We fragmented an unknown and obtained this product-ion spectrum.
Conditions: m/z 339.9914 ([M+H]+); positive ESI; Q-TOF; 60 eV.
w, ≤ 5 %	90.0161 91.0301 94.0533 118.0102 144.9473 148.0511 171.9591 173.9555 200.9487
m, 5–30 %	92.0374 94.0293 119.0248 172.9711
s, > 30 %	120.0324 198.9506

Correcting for [M+H]+, the parent compound comes out at 339.9914 - 1.0073 = 338.9841 Da.
Elemental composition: C10H9BrF3N3O2, +3.2 ppm, RDBE 6.
Fragment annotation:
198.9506 C6H4BrN2O+, loss of C4H6F3NO
172.9711 C5H6BrN2+, loss of C5H4F3NO2
118.0102 C4H2F2NO+, loss of C6H8BrFN2O
92.0374 C5H4N2+, loss of C5H6BrF3NO2
Which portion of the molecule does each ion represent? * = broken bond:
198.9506 *C(=O)Nc1ccncc1Br
172.9711 *Nc1ccncc1Br
92.0374 *Nc1ccncc1*
Conclusion: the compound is O=C(Nc1ccncc1Br)N1CC(O)(C(F)(F)F)C1, formula C10H9BrF3N3O2.
